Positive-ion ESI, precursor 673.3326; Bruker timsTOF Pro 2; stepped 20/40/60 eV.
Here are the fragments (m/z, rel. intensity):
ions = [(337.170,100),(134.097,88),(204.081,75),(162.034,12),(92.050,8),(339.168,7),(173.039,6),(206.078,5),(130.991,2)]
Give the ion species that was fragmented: [2M+H]+
What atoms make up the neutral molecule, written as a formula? C16H24N4O2S
Structure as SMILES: CC(C)C(c1cccnc1)N(C)S(=O)(=O)c1cn(C(C)C)cn1
